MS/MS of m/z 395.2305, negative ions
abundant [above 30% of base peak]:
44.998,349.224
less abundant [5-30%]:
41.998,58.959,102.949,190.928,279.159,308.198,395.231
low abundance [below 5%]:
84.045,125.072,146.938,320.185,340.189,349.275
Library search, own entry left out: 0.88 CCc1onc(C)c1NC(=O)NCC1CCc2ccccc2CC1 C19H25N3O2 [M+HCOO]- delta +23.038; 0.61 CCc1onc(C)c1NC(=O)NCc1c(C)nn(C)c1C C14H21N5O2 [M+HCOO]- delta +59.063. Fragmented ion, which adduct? [M+HCOO]-. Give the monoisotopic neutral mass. 350.2318. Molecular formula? C18H30N4O3. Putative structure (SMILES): CCc1onc(C)c1NC(=O)NCC1(N2CCOCC2)CCCCC1. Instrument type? Orbitrap ID-X, MSn scans merged into one pseudo-MS2. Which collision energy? NCE 15/20/40/60 merged.
